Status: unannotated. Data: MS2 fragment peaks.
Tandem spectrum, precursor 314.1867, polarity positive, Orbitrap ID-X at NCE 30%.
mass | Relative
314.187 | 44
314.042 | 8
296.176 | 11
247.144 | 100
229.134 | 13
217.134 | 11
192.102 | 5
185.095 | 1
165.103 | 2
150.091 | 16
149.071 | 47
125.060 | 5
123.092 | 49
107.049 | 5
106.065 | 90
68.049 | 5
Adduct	[M+H]+
Neutral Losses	H2O (water) to 296.176
Formula	C18H23N3O2
Smiles	O=C(CC1(n2cccc2)CCOCC1)NCCc1ccccn1
Name	EiM08-39196
